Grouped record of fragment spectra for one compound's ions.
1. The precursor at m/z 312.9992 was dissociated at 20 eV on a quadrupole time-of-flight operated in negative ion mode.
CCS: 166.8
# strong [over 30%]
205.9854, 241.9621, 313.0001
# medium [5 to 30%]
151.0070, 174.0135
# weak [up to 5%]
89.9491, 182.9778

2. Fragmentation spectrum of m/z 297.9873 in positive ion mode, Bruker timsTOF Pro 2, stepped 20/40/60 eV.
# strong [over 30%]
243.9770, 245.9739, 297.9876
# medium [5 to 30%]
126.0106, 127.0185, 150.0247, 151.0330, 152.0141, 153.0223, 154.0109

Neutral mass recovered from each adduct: 314.0065 from 312.9992 as [M-H]-, 314.0066 from 297.9873 as [M+H-NH3]+.
{"formula": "C11H11ClN4OS2", "fragments": "from the [M+H-NH3]+ precursor, 243.9770 C8H7ClN3S2+; 126.0106 C6H5ClN+", "smiles": "NC(=O)CCSc1nnc(Nc2ccccc2Cl)s1"}
